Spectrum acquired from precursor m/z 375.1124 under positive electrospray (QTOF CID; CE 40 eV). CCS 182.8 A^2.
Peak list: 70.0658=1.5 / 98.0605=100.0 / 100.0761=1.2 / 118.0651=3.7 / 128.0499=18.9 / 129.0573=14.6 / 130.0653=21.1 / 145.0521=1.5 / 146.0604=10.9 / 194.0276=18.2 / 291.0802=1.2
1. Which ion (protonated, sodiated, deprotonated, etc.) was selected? [M+H]+
2. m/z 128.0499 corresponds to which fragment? C9H6N+
3. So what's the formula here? C17H18N4O4S
4. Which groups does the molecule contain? sulfonamide, benzene ring, pyridine, morpholine
5. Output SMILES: Cc1noc(C2C(C)OCCN2S(=O)(=O)c2cnc3ccccc3c2)n1
